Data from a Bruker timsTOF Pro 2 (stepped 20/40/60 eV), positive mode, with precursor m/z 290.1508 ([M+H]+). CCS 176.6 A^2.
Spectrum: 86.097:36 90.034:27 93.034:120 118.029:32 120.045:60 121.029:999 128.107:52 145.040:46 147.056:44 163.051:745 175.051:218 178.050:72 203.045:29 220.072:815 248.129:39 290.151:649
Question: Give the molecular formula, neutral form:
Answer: C15H19N3O3
Question: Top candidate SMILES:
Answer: C(=O)(COc1ccc(-c2nnco2)cc1)NC(C)C(C)C
